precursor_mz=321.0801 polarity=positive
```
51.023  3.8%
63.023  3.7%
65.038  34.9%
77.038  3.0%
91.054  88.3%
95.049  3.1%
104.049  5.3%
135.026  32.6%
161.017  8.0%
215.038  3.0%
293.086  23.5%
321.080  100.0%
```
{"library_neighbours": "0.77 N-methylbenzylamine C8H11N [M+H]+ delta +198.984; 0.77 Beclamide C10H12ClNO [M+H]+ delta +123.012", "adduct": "[M+H]+", "formula": "C17H12N4OS", "diagnostic_ions": "91.054 = benzyl/tropylium, 77.038 = phenyl", "smiles": "O=c1c(-c2ccccc2)nnc2sc(Cc3ccccc3)nn12", "instrument": "Orbitrap ID-X, MSn scans merged into one pseudo-MS2", "collision_energy": "NCE 20/40/45/60 merged"}
